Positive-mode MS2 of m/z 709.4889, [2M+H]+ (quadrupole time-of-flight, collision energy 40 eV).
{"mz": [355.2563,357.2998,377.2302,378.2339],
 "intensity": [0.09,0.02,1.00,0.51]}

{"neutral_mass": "354.2420", "formula": "C21H30N4O"}
